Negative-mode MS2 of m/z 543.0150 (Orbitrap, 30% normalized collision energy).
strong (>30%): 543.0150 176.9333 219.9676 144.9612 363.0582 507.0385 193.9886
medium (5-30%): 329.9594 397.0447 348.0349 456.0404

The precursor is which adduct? [M-H]-
Possible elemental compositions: C25H8ClF3N8S (-1.9 ppm), C23H17Cl2F3N2O4S (-2.8 ppm), C15H11ClF6N10S2 (+3.8 ppm); 390 CHNOPSFCl formulas within 5 ppm
What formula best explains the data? C23H17Cl2F3N2O4S
Fragmentation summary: 219.9676 C7HF3NO2S-, 176.9333 C6H3Cl2S-, 144.9612 C6H3Cl2-
What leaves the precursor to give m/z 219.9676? C16H15Cl2NO2
In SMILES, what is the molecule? c1(Cl)cccc(Cl)c1Sc1cc(C(F)(F)F)[nH]c(=O)c1C(=O)N1Cc2cc(OC)c(OC)cc2C1
